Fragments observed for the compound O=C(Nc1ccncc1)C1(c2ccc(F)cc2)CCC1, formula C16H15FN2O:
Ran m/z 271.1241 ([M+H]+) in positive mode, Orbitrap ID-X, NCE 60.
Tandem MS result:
[91.0538,0.03]
[95.0599,0.49] C5H7N2+
[96.0440,0.30] C5H6NO+
[109.0444,0.67] C7H6F+
[121.0443,1.00] C8H6F+
[129.0442,0.05] C8H5N2+
[129.0694,0.07] C10H9+
[134.0521,0.06] C9H7F+
[147.0598,0.05] C10H8F+
[149.0756,0.31] C10H10F+
[215.0974,0.02] C13H12FN2+
